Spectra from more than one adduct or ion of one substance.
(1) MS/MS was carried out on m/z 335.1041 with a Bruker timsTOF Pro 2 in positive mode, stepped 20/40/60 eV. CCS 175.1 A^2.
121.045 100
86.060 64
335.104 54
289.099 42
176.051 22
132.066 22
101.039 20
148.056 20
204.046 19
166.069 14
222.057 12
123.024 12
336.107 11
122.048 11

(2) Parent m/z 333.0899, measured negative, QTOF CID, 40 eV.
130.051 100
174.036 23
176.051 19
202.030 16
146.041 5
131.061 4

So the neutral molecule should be 334.0968 from 335.1041 as [M+H]+, 334.0972 from 333.0899 as [M-H]-.
Q: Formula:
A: C16H15FN2O5
Q: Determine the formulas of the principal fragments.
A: from the [M-H]- precursor, 174.036 C10H5FNO-; 146.041 C9H5FN-; 130.051 C5H8NO3-
Q: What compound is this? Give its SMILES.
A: O=C(O)C1COCCN1C(=O)Cc1coc(-c2ccc(F)cc2)n1
